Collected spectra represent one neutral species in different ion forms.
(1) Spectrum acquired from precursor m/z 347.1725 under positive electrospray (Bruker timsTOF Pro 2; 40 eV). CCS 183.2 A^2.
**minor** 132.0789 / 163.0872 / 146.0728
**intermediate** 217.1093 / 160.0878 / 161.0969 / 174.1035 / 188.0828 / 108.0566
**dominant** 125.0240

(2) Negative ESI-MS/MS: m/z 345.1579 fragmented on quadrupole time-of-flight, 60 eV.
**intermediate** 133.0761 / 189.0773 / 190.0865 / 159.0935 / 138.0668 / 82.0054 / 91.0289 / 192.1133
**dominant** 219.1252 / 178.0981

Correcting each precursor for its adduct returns 346.1652 from 347.1725 as [M+H]+, 346.1652 from 345.1579 as [M-H]-.
- Predicted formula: C17H22N4O4
- Which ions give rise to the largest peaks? from the [M+H]+ precursor, 217.1093 C11H13N4O+, 188.0828 C10H10N3O+, 174.1035 C10H12N3+, 160.0878 C9H10N3+, 125.0240 C6H5O3+
- 2D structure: COCc1n[nH]c(C2CN(C(=O)c3ccc(OC)o3)CC2C2CC2)n1
- Compound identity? 5-[(3R,4R)-4-cyclopropyl-1-(5-methoxyfuran-2-carbonyl)pyrrolidin-3-yl]-3-(methoxymethyl)-1H-1,2,4-triazole
